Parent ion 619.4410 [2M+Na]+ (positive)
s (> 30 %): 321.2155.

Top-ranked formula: C16H30N2O3. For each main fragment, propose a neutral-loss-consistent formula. 321.2155 C16H30N2NaO3+. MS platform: Bruker timsTOF Pro 2. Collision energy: 20/40/60 eV combined. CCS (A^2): 258.1.
